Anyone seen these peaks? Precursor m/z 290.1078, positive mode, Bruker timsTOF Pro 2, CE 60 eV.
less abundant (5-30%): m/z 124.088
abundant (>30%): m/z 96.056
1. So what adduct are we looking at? [M+H]+
2. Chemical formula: C13H15N5OS
3. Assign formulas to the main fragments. 124.088 C6H10N3+; 96.056 C4H6N3+
4. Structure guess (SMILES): CCn1nc(C)c(Cn2cnc3c(C)csc3c2=O)n1
